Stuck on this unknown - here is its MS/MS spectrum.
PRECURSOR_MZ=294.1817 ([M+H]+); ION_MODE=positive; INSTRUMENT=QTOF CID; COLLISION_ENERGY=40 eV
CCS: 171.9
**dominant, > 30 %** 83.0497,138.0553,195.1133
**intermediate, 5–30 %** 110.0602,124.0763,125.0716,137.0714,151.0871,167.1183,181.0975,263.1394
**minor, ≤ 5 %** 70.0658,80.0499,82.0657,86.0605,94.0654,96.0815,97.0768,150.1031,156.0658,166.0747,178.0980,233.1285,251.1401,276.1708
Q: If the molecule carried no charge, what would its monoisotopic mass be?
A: 293.1739
Q: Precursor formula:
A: C15H24N3O3+
Q: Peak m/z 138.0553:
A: C7H8NO2+
Q: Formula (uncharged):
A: C15H23N3O3
Q: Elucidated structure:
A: CCCc1nc(C(=O)N2CCN(C)C3(CCOC3)C2)co1
